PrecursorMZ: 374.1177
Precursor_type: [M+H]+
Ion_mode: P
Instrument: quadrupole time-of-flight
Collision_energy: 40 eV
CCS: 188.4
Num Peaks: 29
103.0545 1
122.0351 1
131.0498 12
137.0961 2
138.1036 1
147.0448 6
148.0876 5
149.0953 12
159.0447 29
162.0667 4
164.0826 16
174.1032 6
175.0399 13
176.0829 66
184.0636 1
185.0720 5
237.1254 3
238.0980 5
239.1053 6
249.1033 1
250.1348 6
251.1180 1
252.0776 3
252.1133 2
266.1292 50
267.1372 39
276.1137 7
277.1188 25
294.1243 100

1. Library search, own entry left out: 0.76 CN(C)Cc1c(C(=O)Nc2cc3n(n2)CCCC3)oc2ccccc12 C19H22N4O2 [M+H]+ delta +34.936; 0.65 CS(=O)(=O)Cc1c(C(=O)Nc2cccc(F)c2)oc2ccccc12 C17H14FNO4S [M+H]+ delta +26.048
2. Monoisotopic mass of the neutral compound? 373.1096
3. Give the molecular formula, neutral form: C18H19N3O4S
4. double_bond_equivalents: 11
5. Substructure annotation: amide, sulfone, benzene ring, furan, pyrazole
6. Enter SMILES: CS(=O)(=O)Cc1c(C(=O)Nc2cc3n(n2)CCCC3)oc2ccccc12
